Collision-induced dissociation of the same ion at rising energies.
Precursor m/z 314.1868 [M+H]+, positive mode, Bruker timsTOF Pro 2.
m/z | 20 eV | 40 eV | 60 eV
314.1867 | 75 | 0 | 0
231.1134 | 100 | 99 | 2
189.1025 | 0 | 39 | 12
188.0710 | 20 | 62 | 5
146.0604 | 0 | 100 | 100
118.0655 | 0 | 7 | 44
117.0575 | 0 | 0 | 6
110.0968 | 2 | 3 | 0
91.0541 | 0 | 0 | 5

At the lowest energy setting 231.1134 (C13H15N2O2+) is the base peak; at the highest, 146.0604 (C9H8NO+) is.
{"fragments": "231.1134 C13H15N2O2+; 189.1025 C11H13N2O+; 188.0710 C11H10NO2+; 146.0604 C9H8NO+; 118.0655 C8H8N+", "formula": "C18H23N3O2", "smiles": "CC(=O)N1CCc2cc(C(=O)NCCN3CC=CCC3)ccc21"}
